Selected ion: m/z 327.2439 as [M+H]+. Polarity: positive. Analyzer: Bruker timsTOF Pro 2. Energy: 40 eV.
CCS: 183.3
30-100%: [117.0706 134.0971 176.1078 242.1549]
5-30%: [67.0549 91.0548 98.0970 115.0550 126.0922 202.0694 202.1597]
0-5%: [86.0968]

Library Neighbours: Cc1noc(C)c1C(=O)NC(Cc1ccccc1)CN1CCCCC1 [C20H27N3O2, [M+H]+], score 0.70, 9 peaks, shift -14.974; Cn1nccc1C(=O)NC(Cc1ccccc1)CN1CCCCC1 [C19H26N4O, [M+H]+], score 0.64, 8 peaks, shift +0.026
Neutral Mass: 326.2358
Candidate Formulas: C21H30N2O (+2.5 ppm), C19H35O2P (-2.6 ppm), C11H28F2N8O (+3.7 ppm); 12 CHNOPSFCl formulas within 10 ppm
Formula: C21H30N2O
Fragments: 242.1549 C16H20NO+, 176.1078 C11H14NO+, 117.0706 C9H9+
Diagnostic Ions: 91.0548 = benzyl/tropylium
Groups: amide, tertiary amine, benzene ring, piperidine
Smiles: O=C(CC1C=CCC1)NC(Cc1ccccc1)CN1CCCCC1
